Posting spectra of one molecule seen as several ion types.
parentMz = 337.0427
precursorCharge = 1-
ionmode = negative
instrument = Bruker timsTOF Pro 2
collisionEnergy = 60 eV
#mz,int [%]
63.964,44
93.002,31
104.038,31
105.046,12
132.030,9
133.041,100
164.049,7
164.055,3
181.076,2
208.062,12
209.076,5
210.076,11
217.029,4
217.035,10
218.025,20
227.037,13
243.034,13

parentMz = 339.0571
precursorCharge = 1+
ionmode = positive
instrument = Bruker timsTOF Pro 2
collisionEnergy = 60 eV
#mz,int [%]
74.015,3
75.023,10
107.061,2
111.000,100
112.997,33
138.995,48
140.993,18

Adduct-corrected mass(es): 338.0500 from 337.0427 as [M-H]-, 338.0498 from 339.0571 as [M+H]+.
FORMULA	C15H15ClN2O3S
FRAGMENTS	from the [M+H]+ precursor, 138.995 C7H4ClO+, 111.000 C6H4Cl+, 75.023 C6H3+, 74.015 C6H2+
SMILES	CCS(=O)(=O)Nc1ccc(NC(=O)c2cccc(Cl)c2)cc1
